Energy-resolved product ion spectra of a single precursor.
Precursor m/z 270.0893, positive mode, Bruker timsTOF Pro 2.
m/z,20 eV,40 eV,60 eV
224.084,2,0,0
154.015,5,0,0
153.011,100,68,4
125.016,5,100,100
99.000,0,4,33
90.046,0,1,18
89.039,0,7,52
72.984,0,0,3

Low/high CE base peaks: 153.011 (C8H6ClO+) / 125.016 (C7H6Cl+).
What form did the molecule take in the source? [M+H]+. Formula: C13H16ClNO3. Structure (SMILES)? Cc1c(Cl)cccc1C(=O)NC(C(=O)O)C(C)C.
